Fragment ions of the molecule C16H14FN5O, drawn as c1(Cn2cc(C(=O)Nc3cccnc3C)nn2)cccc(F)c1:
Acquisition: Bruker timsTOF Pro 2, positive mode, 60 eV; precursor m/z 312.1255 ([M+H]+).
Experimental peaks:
strong (>30%): 119.0608 [C7H7N2+]
medium (5-30%): 92.0496 [C6H6N+] 118.0530 135.0557 [C7H7N2O+] 93.0573 109.0452 [C7H6F+] 121.0766 107.0607 [C6H7N2+] 94.0647 [C6H8N+] 133.0764 146.0721 131.0608 103.0293 [C6H3N2+] 78.0338 [C5H4N+] 132.0683 80.0494 [C5H6N+] 83.0291
weak (<5%): 117.0447 [C7H5N2+] 161.0719 104.0497
CCS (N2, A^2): 180.8
